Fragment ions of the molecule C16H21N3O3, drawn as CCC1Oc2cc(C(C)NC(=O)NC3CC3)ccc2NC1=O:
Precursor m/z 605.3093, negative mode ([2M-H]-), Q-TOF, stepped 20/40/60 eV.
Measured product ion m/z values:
x=302.151; height=1000; annotation=C16H20N3O3- | x=219.115; height=139; annotation=C12H15N2O2- | x=202.088; height=106; annotation=C12H12NO2- | x=245.094; height=26; annotation=C13H13N2O3- | x=174.091; height=24; annotation=C11H12NO-
Collision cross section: 251.9
